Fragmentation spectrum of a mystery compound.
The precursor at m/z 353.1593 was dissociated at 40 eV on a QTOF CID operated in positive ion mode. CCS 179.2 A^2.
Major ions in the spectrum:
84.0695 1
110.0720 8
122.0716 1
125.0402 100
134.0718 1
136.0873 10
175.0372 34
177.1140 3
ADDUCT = [M+H]+
FORMULA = C17H19F3N4O
SMILES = Cc1nccnc1N1CCN(Cc2ccc(OC(F)F)c(F)c2)CC1
